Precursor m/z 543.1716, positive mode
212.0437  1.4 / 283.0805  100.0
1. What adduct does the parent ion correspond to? [2M+Na]+
2. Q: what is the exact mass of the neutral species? 260.0909
3. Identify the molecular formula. C12H12N4O3
4. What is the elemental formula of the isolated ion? C24H24N8NaO6+
5. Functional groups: carboxylic acid, amide, pyridine, pyrazole
6. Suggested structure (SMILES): O=C(O)CCNC(=O)c1cc(-n2cccn2)ccn1
7. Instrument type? Bruker timsTOF Pro 2
8. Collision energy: 40 eV
9. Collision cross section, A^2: 220.2
